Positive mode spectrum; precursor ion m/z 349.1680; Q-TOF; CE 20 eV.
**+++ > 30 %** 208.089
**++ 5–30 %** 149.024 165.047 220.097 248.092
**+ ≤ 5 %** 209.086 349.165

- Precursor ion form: [M+H]+
- What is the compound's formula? C17H21FN4O3
- Structural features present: alcohol; urea; benzene ring; aryl fluoride
- Which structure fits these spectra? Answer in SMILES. CC(NC(=O)NC1CC(O)C1(C)C)c1nc(-c2cccc(F)c2)no1
